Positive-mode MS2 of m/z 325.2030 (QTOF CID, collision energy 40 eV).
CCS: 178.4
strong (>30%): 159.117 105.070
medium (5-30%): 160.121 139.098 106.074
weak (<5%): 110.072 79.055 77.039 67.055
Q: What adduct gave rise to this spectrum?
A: [M+H]+
Q: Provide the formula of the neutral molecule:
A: C19H24N4O
Q: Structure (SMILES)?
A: Cc1cccc(C2(C(=O)N3CCC(c4nnc[nH]4)C3)CCCC2)c1
